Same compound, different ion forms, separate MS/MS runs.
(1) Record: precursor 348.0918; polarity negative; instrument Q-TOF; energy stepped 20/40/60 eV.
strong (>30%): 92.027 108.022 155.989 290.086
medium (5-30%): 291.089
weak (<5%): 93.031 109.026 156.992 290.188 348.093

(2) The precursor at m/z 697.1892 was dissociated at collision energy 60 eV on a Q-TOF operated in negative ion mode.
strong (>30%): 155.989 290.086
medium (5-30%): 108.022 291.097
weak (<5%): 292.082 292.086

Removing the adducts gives 349.0991 from 348.0918 as [M-H]-, 349.0982 from 697.1892 as [2M-H]-.
Q: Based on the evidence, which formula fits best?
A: C17H19NO5S
Q: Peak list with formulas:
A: from the [2M-H]- precursor, 290.086 C15H16NO3S-, 155.989 C6H4O3S-
Q: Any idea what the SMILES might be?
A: Cc1cc(C)cc(N(C)S(=O)(=O)c2ccc(OCC(=O)O)cc2)c1
